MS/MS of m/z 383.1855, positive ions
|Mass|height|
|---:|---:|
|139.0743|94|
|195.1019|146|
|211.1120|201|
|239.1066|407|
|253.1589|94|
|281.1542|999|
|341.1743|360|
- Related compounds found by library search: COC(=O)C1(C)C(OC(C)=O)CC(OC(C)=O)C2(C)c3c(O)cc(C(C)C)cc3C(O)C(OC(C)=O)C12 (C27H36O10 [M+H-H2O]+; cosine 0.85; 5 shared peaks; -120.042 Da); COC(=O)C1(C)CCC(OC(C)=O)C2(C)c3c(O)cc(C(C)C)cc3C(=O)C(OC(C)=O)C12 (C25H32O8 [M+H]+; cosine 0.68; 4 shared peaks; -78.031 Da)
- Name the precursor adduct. [M+H-2H2O]+
- Deduce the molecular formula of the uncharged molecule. C23H30O7
- Product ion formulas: 341.1743 C21H25O4+; 281.1542 C19H21O2+; 253.1589 C18H21O+; 239.1066 C16H15O2+; 211.1120 C15H15O+; 195.1019 C11H15O3+
- Assigned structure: COC(=O)C1(C)CCC(=O)C2(C)c3c(O)cc(C(C)C)cc3C(O)C(OC(C)=O)C12
- Instrument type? Orbitrap ID-X
- Collision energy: NCE 30
